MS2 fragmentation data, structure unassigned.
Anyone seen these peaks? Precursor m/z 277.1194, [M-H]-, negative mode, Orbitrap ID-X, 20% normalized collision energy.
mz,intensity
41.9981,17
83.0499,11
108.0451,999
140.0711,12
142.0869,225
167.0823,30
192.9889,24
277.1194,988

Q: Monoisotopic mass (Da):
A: 278.1267
Q: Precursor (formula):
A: C14H17N2O4-
Q: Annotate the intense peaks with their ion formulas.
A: 142.0869 C7H12NO2-, 108.0451 C6H6NO-
Q: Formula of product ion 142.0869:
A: C7H12NO2-
Q: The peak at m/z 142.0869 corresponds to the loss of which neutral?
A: C7H5NO2
Q: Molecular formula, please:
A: C14H18N2O4
Q: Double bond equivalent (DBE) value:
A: 7
Q: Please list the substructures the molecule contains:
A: carboxylic acid; amide; piperidine
Q: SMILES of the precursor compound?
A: C(C(=O)O)C1CCN(C(=O)c2cc(C3CC3)on2)CC1
